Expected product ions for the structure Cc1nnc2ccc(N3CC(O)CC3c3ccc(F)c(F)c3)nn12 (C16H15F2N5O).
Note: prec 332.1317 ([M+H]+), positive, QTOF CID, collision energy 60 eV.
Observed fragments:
s [above 30% of base peak] | 135.067 [C6H7N4+]
m [5-30%] | 192.089 [C8H10N5O+], 151.037 [C9H5F2+], 134.059, 133.046, 127.036 [C7H5F2+]
w [below 5%] | 180.063 [C10H8F2N+], 179.055 [C10H7F2N+], 164.040, 163.086, 153.052 [C9H7F2+], 108.056, 105.045, 95.048, 94.042, 79.030
